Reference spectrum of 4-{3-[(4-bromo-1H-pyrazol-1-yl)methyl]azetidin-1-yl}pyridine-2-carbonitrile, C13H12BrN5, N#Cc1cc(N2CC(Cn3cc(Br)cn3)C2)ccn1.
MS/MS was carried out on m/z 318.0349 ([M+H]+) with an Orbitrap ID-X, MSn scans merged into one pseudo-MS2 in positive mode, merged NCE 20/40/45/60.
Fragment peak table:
Ion m/z | int | Annotation
318.0345 | 1.000 | C13H13BrN5+
132.0555 | 0.746 | C7H6N3+
172.0869 | 0.309 | C10H10N3+
198.9864 | 0.276 | C7H8BrN2+
157.0633 | 0.261 | C9H7N3+
158.9551 | 0.226 | C4H4BrN2+
105.0446 | 0.208 | C6H5N2+
77.0259 | 0.127 | C5H3N+
104.0368 | 0.126 | C6H4N2+
78.0337 | 0.106 | C5H4N+
156.0555 | 0.093 | C9H6N3+
123.0552 | 0.083 | 
80.0368 | 0.077 | C4H4N2+
119.0602 | 0.074 | C7H7N2+
129.0446 | 0.061 | C8H5N2+
51.0229 | 0.059 | C4H3+
